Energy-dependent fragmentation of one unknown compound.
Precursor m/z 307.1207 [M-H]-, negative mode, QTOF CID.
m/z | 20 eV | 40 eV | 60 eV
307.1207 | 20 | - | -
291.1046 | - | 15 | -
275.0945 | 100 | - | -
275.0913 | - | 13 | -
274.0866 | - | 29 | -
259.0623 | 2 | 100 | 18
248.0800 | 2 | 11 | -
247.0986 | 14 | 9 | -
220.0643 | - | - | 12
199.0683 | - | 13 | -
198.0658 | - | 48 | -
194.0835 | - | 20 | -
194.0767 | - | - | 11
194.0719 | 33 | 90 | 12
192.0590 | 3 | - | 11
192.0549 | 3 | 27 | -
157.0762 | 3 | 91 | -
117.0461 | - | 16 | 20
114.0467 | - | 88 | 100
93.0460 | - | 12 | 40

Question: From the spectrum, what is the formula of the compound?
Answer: C17H16N4O2
Question: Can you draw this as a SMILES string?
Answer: COc1ccccc1-c1nn(C)cc1C(=O)Nc1ccncc1
